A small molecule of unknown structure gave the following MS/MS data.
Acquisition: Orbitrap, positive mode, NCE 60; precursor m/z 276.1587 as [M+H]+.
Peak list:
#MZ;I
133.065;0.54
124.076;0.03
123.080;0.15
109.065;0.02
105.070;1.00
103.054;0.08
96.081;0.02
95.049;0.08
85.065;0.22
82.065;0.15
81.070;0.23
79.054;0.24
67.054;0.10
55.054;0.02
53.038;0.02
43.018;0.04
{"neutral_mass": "275.1521", "formula": "C16H21NO3", "rdbe": "7", "smiles": "Cc1cccc(C(=O)N2CCC(CC(=O)O)CC2)c1C"}
